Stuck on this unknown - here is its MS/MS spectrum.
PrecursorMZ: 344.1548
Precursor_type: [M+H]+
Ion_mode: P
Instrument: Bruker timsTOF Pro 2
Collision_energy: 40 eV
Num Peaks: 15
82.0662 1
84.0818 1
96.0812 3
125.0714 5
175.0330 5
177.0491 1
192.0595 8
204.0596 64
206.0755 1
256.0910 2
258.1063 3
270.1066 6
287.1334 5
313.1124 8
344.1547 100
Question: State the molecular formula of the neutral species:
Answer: C17H21N5OS
Question: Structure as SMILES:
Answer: Cc1cc(N2CCC3(CC2)CNC(=O)N3C)nc(-c2cccs2)n1
Question: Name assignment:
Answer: 1-methyl-8-[6-methyl-2-(thiophen-2-yl)pyrimidin-4-yl]-1,3,8-triazaspiro[4.5]decan-2-one
